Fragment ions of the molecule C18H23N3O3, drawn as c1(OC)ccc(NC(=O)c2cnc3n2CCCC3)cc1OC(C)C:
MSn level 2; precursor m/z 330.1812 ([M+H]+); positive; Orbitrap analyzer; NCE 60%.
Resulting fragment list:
5-30%: 138.055 / 286.119 / 82.065 / 81.045 / 245.116 / 273.111 / 167.082 / 138.079 / 258.124
30-100%: 149.071 / 122.084 / 123.092
